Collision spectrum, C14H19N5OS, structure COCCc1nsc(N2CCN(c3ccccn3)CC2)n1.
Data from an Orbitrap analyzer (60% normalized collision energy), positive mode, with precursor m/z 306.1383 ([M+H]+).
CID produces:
96.044 26
101.016 14
110.989 8
119.060 8
121.076 100
132.068 8
147.092 70
154.043 22
